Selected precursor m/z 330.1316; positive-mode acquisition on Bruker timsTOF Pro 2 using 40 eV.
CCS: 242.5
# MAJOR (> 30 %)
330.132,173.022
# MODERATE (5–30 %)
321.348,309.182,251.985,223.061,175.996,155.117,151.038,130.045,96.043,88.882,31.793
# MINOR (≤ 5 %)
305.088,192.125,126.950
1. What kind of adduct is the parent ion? [M+Na]+
2. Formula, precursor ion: C16H21NNaO5+
3. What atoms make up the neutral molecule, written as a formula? C16H21NO5
4. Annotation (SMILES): COc1cccc(C(=O)NC2(CC(=O)O)CCCCC2)c1O
5. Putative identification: 2-[1-(2-hydroxy-3-methoxybenzamido)cyclohexyl]acetic acid
